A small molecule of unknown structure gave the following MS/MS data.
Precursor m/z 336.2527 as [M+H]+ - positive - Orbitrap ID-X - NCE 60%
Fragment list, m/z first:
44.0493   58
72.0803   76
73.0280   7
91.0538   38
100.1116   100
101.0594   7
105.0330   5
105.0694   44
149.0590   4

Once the [M+H]+ adduct is accounted for, M = 336.2527 - 1.0073 = 335.2454 Da.
5 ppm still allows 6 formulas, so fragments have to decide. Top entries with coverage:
C15H34ClN5O +0.7 ppm, 69%
C18H35F2NS -1.2 ppm, 69%
C14H34N5O2P +1.2 ppm, 73%
C20H33NO3 -1.9 ppm, 100%
C13H30FN7O2 +2.8 ppm, 73%
Note: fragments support C20H33NO3 best. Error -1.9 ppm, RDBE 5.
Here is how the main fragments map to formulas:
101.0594 C5H9O2+, loss of C15H25NO
100.1116 C6H14N+, loss of C14H20O3
73.0280 C3H5O2+, loss of C17H29NO
72.0803 C4H10N+, loss of C16H24O3
44.0493 C2H6N+, loss of C18H28O3
Assign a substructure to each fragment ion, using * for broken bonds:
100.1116 *CCN(CC)CC
72.0803 *N(CC)CC
Class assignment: Phenylpropanes
What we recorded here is Oxeladin, with formula C20H33NO3 and SMILES CCN(CC)CCOCCOC(=O)C(CC)(CC)c1ccccc1.
